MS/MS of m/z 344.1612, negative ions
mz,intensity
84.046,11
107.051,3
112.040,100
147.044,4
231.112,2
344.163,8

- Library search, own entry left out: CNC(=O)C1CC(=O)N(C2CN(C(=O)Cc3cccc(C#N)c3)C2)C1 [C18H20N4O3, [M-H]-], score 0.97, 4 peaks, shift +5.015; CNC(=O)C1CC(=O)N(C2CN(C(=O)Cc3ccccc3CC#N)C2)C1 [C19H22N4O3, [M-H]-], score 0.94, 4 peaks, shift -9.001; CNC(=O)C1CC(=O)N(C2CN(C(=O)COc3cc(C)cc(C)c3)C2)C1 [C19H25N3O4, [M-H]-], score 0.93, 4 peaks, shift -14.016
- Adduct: [M-H]-
- Which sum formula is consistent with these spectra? C18H23N3O4
- Best-matching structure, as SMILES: CNC(=O)C1CC(=O)N(C2CN(C(=O)COc3ccc(C)cc3)C2)C1
- Name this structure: N-methyl-1-{1-[2-(4-methylphenoxy)acetyl]azetidin-3-yl}-5-oxopyrrolidine-3-carboxamide
- Instrument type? Bruker timsTOF Pro 2
- CE: 20/40/60 eV combined
- CCS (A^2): 182.1
